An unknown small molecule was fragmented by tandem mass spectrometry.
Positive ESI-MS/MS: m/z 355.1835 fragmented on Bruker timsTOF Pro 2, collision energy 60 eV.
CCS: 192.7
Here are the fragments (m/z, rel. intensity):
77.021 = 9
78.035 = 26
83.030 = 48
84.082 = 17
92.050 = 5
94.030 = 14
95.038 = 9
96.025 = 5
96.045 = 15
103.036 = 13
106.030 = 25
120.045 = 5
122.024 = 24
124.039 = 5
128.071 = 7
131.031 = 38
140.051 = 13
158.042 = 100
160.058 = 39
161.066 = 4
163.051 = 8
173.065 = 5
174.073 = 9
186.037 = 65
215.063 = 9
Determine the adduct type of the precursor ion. [M+H]+
Formula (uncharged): C18H24F2N2O3
SMILES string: O=C(c1ccnc(OCC(F)F)c1)N1CCC(OC2CCCC2)CC1
